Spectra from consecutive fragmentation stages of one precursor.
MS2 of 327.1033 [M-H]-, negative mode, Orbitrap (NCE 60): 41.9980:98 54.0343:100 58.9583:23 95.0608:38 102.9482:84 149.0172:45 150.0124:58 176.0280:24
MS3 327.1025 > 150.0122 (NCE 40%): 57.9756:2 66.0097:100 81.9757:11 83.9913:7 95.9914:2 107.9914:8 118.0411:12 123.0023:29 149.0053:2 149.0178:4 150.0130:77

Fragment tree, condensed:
C15H15N6OS- -(C9H11N3O)-> C6H4N3S-
{"formula": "C15H16N6OS", "smiles": "Cc1cc(C(=O)NC2CN(c3ncnc4ccsc34)C2)n(C)n1"}
